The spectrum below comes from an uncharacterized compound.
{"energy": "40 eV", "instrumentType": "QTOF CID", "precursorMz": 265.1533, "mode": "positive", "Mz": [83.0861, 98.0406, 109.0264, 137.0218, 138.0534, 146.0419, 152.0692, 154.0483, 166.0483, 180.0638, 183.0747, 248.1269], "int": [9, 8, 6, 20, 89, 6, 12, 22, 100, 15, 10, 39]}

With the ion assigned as [M+H]+, the free molecule has mass 265.1533 - 1.0073 = 264.1460.
13 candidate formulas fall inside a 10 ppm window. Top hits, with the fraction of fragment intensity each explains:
C12H19F3N2O +4.1 ppm, 100%
C10H16N8O +5.0 ppm, 96%
C10H24N4S2 +6.8 ppm, 88%
C15H18F2N2 +8.4 ppm, 24%
Anyone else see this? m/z 146.0419 fits C6H6F2NO+ from C12H19F3N2O but nothing from C10H16N8O.
Scoring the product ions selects C12H19F3N2O (mass error +4.1 ppm, RDBE 3).
Key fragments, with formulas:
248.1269 C12H17F3NO+, loss of ammonia (H3N)
180.0638 C7H9F3NO+, loss of C5H11N
166.0483 C6H7F3NO+, loss of C6H13N
154.0483 C5H7F3NO+, loss of C7H13N
152.0692 C6H9F3N+, loss of C6H11NO
138.0534 C5H7F3N+, loss of C7H13NO
137.0218 C5H4F3O+, loss of C7H16N2
Fragment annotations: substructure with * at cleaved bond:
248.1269 *C(=O)C1CN(CC2CCCC2)CC1C(F)(F)F
180.0638 *CN1CC(C(*)=O)C(C(F)(F)F)C1
152.0692 *CN1CC(*)C(C(F)(F)F)C1
138.0534 *C1CN(*)CC1C(F)(F)F
Identified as NC(=O)C1CN(CC2CCCC2)CC1C(F)(F)F (molecular formula C12H19F3N2O).
Stereo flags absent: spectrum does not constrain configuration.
